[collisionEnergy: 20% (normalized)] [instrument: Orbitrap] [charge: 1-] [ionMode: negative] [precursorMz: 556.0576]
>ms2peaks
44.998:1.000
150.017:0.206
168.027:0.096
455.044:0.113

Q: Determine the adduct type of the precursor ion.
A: [M+HCOO]-
Q: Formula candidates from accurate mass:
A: C19H18ClF4N3O5S (+0.4 ppm), C18H7F6N9O3 (+3.5 ppm), C18H15F6N5O2S2 (+4.4 ppm); 282 CHNOPSFCl formulas within 5 ppm
Q: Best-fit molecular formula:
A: C19H18ClF4N3O5S
Q: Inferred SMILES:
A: S(c1cc(-n2c(=O)cc(C(F)(F)F)n(C)c2=O)c(F)cc1Cl)C(C)C(=O)NCCC(=O)OC
Q: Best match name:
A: Tiafenacil
